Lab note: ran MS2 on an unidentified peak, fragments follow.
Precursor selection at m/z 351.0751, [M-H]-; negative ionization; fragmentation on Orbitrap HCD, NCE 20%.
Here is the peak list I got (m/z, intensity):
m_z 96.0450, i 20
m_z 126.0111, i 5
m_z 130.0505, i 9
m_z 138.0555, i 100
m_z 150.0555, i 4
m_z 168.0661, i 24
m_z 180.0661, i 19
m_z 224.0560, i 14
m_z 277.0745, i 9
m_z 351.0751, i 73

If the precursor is [M-H]-, then M = 351.0751 + 1.0073 = 352.0824 Da.
Of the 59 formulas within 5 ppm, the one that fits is C16H17ClN2O5 (-0.6 ppm, RDBE 9).
Fragment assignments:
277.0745 C14H14ClN2O2-, loss of C2H2O3
224.0560 C10H10NO5-, loss of C6H6ClN
180.0661 C9H10NO3-, loss of C7H6ClNO2
168.0661 C8H10NO3-, loss of C8H6ClNO2
150.0555 C8H8NO2-, loss of C8H8ClNO3
138.0555 C7H8NO2-, loss of C9H8ClNO3
130.0505 C5H8NO3-, loss of C11H8ClNO2
126.0111 C6H5ClN-, loss of C10H11NO5
96.0450 C5H6NO-, loss of C11H10ClNO4
Possible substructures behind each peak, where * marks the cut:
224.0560 *CC(CC(*)=O)C(=O)NC1(C(=O)O)CCOC1
130.0505 *NC1(C(=O)O)CCOC1
126.0111 *N(*)c1ccccc1Cl
Structure: O=C(NC1(C(=O)O)CCOC1)C1CC(=O)N(c2ccccc2Cl)C1 (C16H17ClN2O5).
Chiral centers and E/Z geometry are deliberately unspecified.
